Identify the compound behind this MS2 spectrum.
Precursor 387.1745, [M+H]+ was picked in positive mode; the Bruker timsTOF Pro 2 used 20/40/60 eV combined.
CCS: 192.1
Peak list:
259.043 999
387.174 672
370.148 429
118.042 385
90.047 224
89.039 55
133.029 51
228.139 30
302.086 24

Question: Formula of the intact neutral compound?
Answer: C21H26N2O3S
Question: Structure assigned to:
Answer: 1-(1-{3-[(benzenesulfonyl)methyl]benzoyl}piperidin-3-yl)ethan-1-amine
Question: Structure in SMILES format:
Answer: CC(N)C1CCCN(C(=O)c2cccc(CS(=O)(=O)c3ccccc3)c2)C1
